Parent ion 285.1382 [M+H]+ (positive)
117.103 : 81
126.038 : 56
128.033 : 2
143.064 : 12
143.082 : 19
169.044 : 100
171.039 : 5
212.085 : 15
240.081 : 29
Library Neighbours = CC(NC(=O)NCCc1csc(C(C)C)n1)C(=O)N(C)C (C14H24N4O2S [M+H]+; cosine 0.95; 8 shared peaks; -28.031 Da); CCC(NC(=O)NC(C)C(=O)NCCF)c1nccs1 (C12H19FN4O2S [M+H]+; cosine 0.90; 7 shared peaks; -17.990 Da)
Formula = C12H20N4O2S
Fragments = 169.044 C7H9N2OS+; 126.038 C6H8NS+; 117.103 C5H13N2O+
Smiles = Cc1csc(C(C)NC(=O)NC(C)C(=O)N(C)C)n1
Name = (2S)-N,N-dimethyl-2-({[1-(4-methyl-1,3-thiazol-2-yl)ethyl]carbamoyl}amino)propanamide
Instrument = Bruker timsTOF Pro 2
Collision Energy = 20 eV
Ccs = 161.4
